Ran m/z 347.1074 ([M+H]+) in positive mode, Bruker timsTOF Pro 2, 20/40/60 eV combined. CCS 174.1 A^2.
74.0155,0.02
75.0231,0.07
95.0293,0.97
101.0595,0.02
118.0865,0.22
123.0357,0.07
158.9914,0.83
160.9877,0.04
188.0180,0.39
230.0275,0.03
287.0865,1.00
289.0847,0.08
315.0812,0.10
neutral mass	346.0999
candidate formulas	C14H19FN2O5S (+0.7 ppm), C16H23ClO4S (-1.3 ppm), C14H22N2O4S2 (-5.7 ppm), C9H17F3N6O3S (-9.7 ppm); 93 CHNOPSFCl formulas within 10 ppm
formula	C14H19FN2O5S
groups	ester; amide; methoxy; sulfonamide; benzene ring; aryl fluoride
smiles	c1cc(S(=O)(=O)NCCC(=O)NC(C)(C)C(=O)OC)ccc1F
